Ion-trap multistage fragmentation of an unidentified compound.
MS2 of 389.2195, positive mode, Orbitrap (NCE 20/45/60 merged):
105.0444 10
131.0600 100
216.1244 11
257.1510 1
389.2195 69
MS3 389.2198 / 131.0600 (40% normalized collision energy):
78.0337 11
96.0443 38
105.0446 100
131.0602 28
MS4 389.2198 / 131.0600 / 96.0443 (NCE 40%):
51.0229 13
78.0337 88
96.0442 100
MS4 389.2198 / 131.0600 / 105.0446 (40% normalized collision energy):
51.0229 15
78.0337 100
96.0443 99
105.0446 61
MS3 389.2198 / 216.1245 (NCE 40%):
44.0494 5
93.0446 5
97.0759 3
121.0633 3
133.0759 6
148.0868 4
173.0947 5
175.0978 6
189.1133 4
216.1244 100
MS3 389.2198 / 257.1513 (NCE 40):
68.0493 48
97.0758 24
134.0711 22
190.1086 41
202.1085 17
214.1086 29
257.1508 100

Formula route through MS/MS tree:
C21H25N8+, minus C13H18N6 gives C8H7N2+, minus C2H2 gives C6H5N2+
C21H25N8+, minus C10H11N3 gives C11H14N5+
C21H25N8+, minus C8H8N2 gives C13H17N6+
1. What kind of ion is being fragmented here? [M+H]+
2. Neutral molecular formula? C21H24N8
3. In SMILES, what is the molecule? C1CN(c2cc(-n3nc(C)cc3C)ncn2)CCN1Cc1cn2ccccc2n1
